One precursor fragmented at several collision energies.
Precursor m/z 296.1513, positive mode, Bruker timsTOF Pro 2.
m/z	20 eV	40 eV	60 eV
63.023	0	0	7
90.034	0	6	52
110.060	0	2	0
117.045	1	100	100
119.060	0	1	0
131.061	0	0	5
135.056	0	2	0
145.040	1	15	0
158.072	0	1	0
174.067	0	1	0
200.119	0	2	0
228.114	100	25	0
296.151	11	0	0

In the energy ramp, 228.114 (C13H14N3O+) starts as the base peak and 117.045 (C7H5N2+) ends as it.
{"adduct": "[M+H]+", "fragments": "228.114 C13H14N3O+; 145.040 C8H5N2O+; 117.045 C7H5N2+; 90.034 C6H4N+", "formula": "C16H17N5O", "smiles": "Cc1nc(C(=O)N2CCCC2Cn2cccn2)ccc1C#N"}
